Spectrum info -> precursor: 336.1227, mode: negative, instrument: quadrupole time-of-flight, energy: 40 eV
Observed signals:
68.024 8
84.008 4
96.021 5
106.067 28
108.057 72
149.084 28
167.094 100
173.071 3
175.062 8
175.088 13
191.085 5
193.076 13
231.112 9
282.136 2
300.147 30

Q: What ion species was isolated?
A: [M+Cl]-
Q: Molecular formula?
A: C15H19N5O2
Q: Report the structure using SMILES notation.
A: c1cc(C2CC2)c(C(=O)NCC2CCC(c3ncn[nH]3)O2)[nH]1
Q: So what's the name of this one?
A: 3-cyclopropyl-N-{[(2R,5S)-5-(1H-1,2,4-triazol-5-yl)oxolan-2-yl]methyl}-1H-pyrrole-2-carboxamide
